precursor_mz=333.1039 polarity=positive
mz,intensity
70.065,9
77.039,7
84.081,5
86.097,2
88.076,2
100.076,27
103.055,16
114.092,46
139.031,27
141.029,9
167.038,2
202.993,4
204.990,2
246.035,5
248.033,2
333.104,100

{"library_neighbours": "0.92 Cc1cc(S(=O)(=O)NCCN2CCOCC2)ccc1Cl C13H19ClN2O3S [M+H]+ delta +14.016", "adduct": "[M+H]+", "neutral_mass": "332.0961", "formula": "C14H21ClN2O3S", "fragments": "139.031 C8H8Cl+; 114.092 C6H12NO+; 100.076 C5H10NO+", "smiles": "Cc1cc(S(=O)(=O)NCCN2CCOCC2)c(C)cc1Cl", "name": "4-chloro-2,5-dimethyl-N-[2-(morpholin-4-yl)ethyl]benzene-1-sulfonamide", "instrument": "Bruker timsTOF Pro 2", "collision_energy": "20/40/60 eV combined", "ccs": "174.9"}
